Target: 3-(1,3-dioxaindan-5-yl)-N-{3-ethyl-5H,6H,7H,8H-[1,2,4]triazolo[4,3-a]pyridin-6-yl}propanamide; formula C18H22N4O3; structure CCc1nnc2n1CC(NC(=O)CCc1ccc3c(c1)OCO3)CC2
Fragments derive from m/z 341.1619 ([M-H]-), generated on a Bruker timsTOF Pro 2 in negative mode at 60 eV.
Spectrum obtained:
peakList:
  91.0552: 243
  93.0337: 162
  94.0419: 149
  95.0488: 999
  96.0437: 66
  106.0429: 47
  107.0482: 144
  107.0512: 74
  109.0634: 373
  109.0679: 115
  110.0717: 364
  119.0495: 563
  121.0308: 68
  121.0642: 82
  134.0745: 39
  135.0431: 53
  148.0864: 82
